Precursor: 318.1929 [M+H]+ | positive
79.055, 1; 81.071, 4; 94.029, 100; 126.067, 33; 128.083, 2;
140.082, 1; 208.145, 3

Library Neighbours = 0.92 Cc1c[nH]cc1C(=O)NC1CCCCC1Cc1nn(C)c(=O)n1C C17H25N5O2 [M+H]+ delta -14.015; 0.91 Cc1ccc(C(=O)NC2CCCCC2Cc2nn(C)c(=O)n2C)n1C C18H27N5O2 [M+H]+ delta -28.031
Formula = C16H23N5O2
Fragments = 126.067 C5H8N3O+, 94.029 C5H4NO+, 81.071 C6H9+
Smiles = Cn1nc(CC2CCCCC2NC(=O)c2cc[nH]c2)n(C)c1=O
Instrument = Bruker timsTOF Pro 2
Collision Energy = 60 eV
Ccs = 178.0
